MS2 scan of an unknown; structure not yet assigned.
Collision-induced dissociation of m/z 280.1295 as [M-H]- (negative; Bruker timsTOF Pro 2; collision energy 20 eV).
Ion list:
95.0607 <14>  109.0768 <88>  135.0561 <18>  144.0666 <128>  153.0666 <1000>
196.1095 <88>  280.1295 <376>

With [M-H]- as the ion type, we get M = 280.1295 + 1.0073 = 281.1368.
formula_candidates=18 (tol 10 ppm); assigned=C13H19N3O4; error=-2.8 ppm; rdbe=6
My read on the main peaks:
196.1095 C9H14N3O2-, loss of C4H4O2
144.0666 C6H10NO3-, loss of C7H8N2O
109.0768 C6H9N2-, loss of C7H9NO4
Cleavage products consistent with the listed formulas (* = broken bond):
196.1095 *OCCN(*)C(=O)Cn1nc(C)cc1C
144.0666 *N1CCOC(CC(=O)O)C1
109.0768 *Cn1nc(C)cc1C
What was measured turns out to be Cc1cc(C)n(CC(=O)N2CCOC(CC(=O)O)C2)n1, i.e. C13H19N3O4.
